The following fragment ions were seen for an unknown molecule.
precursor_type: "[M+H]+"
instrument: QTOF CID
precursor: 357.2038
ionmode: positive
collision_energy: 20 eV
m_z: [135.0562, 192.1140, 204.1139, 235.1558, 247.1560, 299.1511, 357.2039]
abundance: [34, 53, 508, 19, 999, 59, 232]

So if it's [M+H]+, the molecule itself is 357.2038 - 1.0073 = 356.1965 Da.
Taking C18H24N6O2 from the 49 candidates at 10 ppm (+1.3 ppm error, RDBE 10).
Which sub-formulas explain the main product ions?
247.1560 C13H19N4O+, loss of C5H6N2O
204.1139 C11H14N3O+, loss of C7H11N3O
192.1140 C10H14N3O+, loss of C8H11N3O
135.0562 C7H7N2O+, loss of C11H18N4O
Formula C18H24N6O2 - structure Cc1ncc(C(=O)N2CCCN(Cc3noc(C4CC4)n3)CC2)c(C)n1.
